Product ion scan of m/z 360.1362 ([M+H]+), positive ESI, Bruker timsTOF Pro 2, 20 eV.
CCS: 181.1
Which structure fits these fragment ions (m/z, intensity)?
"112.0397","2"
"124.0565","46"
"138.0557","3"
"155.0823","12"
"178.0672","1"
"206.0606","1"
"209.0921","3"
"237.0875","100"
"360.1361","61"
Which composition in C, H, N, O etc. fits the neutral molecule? C18H18FN3O4. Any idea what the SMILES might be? O=C(C1CC(=O)N(c2ccccc2F)C1)N1CC(c2cc(CO)on2)C1.
